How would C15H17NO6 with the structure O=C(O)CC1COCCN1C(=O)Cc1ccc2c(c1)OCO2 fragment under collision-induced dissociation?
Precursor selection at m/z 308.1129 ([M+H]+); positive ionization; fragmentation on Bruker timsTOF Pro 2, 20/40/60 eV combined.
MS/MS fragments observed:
low:
79.054 [C6H7+]	128.070 [C6H10NO2+]
mid:
77.039 [C6H5+]	105.033 [C7H5O+]	248.092 [C13H14NO4+]	290.103 [C15H16NO5+]	308.113 [C15H18NO6+]
high:
86.060 [C4H8NO+]	135.045 [C8H7O2+]	146.082 [C6H12NO3+]
Ion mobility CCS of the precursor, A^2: 167.0
